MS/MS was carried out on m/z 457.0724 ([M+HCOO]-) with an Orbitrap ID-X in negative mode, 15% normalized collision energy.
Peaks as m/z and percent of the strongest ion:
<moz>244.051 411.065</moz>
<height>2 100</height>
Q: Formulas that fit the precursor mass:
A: C16H23F2O4PS2 (-0.4 ppm), C22H18Cl2N2O2 (-0.8 ppm), C16H19ClF2O8 (+1.3 ppm), C11H15F6N4O4P (+1.7 ppm), C12H17F5N2O6S (+3.5 ppm); 127 CHNOPSFCl formulas within 5 ppm
Q: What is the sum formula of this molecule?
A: C22H18Cl2N2O2
Q: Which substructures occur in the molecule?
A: amide, benzene ring, aryl chloride
Q: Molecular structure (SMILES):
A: O=C(NCc1ccc(Cl)cc1)c1ccccc1C(=O)NCc1ccc(Cl)cc1
